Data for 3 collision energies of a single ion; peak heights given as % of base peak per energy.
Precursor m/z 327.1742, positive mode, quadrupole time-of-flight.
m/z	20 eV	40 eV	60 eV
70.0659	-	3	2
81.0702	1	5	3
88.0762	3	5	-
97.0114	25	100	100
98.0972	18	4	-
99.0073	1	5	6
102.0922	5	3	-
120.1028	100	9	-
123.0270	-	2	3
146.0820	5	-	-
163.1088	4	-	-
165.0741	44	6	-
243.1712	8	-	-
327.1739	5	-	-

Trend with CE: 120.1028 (C5H14NO2+) dominant early, 97.0114 (C5H5S+) dominant late.
Q: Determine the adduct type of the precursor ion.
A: [M+H]+
Q: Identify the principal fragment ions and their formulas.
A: 165.0741 C10H13S+, 120.1028 C5H14NO2+, 98.0972 C6H12N+, 97.0114 C5H5S+
Q: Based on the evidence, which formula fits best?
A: C16H26N2O3S
Q: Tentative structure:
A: COCC(O)CN(C)C(=O)NC(c1cccs1)C1CCCC1
